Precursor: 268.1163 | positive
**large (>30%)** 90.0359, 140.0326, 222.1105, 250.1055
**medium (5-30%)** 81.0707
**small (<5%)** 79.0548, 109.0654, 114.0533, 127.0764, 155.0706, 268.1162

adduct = [M+H]+
formula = C11H16F3NO3
fragments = 250.1055 C11H15F3NO2+, 222.1105 C10H15F3NO+, 140.0326 C4H5F3NO+
neutral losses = H2O (water) to 250.1055; CH2O2 (formic acid (or H2O + CO)) to 222.1105
smiles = O=C(C1CCCC(C(=O)O)C1)N(C)CC(F)(F)F
instrument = Bruker timsTOF Pro 2
collision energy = stepped 20/40/60 eV
ccs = 150.7
